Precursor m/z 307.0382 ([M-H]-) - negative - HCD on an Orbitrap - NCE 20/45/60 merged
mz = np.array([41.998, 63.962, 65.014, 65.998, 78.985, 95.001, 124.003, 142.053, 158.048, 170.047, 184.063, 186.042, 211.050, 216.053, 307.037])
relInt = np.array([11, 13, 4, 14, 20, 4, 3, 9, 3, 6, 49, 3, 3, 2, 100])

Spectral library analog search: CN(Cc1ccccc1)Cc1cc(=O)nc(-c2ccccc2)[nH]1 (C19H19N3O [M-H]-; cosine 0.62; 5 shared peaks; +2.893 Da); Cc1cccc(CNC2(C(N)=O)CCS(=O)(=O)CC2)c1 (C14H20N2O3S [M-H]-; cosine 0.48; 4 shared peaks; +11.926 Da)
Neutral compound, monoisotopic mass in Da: 308.0467
Q: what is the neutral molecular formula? C13H12N2O5S
Major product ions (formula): 142.053 C9H6N2-, 78.985 CH3O2S-, 63.962 O2S-, 41.998 CNO-
Putative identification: methyl 4-(methylsulfonyl)-6-oxo-2-phenyl-1,6-dihydro-5-pyrimidinecarboxylate
Output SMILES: COC(=O)c1c(S(C)(=O)=O)[nH]c(-c2ccccc2)nc1=O
